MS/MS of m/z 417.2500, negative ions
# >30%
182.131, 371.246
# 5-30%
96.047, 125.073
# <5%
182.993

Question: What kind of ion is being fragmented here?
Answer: [M+HCOO]-
Question: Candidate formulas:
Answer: C11H30F2N10O2 (-0.9 ppm), C21H32N4O2 (-2.0 ppm), C19H37N2O3P (-6.4 ppm); 25 CHNOPSFCl formulas within 10 ppm
Question: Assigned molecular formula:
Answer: C21H32N4O2
Question: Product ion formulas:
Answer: 371.246 C21H31N4O2-; 182.131 C9H16N3O-; 96.047 C5H6NO-
Question: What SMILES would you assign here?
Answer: CC(C)(C)c1ccc(CNC(=O)N2CCN(CC(=O)NC3CC3)CC2)cc1
Question: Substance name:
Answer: N-[(4-tert-butylphenyl)methyl]-4-[(cyclopropylcarbamoyl)methyl]piperazine-1-carboxamide
Question: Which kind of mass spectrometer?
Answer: Bruker timsTOF Pro 2
Question: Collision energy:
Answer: stepped 20/40/60 eV
Question: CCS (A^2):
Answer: 211.0
